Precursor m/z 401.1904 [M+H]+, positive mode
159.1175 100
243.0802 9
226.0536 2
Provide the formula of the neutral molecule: C22H28N2O3S
2D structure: Cc1ccc(S(=O)(=O)N(C)C)cc1C(=O)NC(C)c1ccc2c(c1)CCCC2
MS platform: Bruker timsTOF Pro 2
Collision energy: 20 eV
Collision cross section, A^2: 205.7
